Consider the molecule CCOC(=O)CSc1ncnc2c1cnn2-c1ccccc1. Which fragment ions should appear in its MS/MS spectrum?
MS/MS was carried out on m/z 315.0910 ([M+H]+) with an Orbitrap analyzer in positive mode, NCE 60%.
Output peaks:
strong (>30%): 186.066 195.066 [C11H7N4+] 241.054 [C12H9N4S+]
medium (5-30%): 116.049 141.044 168.056 174.025 182.071 200.027 209.082 212.028 [C11H6N3S+] 214.043
